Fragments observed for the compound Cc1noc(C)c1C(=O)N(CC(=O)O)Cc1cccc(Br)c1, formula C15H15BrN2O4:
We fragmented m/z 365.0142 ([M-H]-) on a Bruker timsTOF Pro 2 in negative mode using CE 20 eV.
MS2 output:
365.013  100; 321.024  88; 78.919  30; 264.003  20; 223.971  18; 290.990  15; 165.067  8; 306.000  7; 168.966  7; 304.992  6; 123.057  5; 151.052  5; 138.056  3; 96.045  3; 291.998  2
CCS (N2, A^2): 177.2
